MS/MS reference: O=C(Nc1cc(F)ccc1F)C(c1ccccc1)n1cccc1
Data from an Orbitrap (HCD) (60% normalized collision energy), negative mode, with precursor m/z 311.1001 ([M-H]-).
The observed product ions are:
66.0343 4 C4H4N-
128.0310 17 C6H4F2N-
136.0199 4 C7H3FNO-
154.0652 7 C11H8N-
156.0810 100 C11H10N-
183.0112 4
